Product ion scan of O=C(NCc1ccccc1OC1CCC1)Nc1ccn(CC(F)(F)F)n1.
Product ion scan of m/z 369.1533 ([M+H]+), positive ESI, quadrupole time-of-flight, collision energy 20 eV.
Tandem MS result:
strong (>30%): 161.097
medium (5-30%): 107.050 119.050 133.065 209.065
weak (<5%): 91.055 221.065 369.154
Ion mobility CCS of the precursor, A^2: 182.7
